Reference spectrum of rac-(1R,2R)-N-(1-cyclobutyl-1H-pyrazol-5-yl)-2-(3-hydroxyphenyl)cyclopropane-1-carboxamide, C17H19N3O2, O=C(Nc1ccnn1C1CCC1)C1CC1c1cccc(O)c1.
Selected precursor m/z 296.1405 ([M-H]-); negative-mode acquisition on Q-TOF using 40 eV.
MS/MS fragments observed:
m/z:82.0414 h:172 ann:C3H4N3-
m/z:107.0509 h:28 ann:C7H7O-
m/z:108.0205 h:34 ann:C4H2N3O-
m/z:108.0561 h:40 ann:C5H6N3-
m/z:117.0334 h:42 ann:C8H5O-
m/z:131.0498 h:105 ann:C9H7O-
m/z:133.0653 h:1000 ann:C9H9O-
m/z:134.0351 h:32 ann:C6H4N3O-
m/z:158.0366 h:76
m/z:159.0448 h:322 ann:C10H7O2-
m/z:242.0938 h:25 ann:C13H12N3O2-
m/z:268.1101 h:264 ann:C15H14N3O2-
